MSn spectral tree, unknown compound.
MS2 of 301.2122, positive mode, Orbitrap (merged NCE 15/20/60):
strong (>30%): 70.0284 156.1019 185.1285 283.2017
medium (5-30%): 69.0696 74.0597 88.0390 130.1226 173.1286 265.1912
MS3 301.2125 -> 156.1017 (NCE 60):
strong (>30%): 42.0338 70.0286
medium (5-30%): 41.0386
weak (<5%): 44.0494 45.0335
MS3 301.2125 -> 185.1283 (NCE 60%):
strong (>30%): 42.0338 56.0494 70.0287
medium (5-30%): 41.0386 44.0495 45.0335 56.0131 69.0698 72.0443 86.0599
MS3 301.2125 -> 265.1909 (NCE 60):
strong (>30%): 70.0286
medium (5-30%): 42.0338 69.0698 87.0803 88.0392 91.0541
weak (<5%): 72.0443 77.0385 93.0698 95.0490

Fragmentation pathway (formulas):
C15H29N2O4+ -(C7H15NO2)-> C8H14NO2+
C15H29N2O4+ -(C6H12O2)-> C9H17N2O2+
C15H29N2O4+ -(H4O2)-> C15H25N2O2+
{"adduct": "[M+H]+", "formula": "C15H28N2O4", "smiles": "CC(C)C1CN(C(=O)NCCC2(O)CCOCC2)CCO1"}
